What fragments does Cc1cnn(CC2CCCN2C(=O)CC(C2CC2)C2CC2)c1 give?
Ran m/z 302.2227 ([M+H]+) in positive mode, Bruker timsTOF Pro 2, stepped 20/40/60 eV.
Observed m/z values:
Intense (above 30% of base peak) at m/z 302.223 220.171 166.135.
Moderate (5-30%) at m/z 137.097 95.086 84.082.
Faint (below 5%) at m/z 192.114 93.071.
CCS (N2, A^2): 176.3
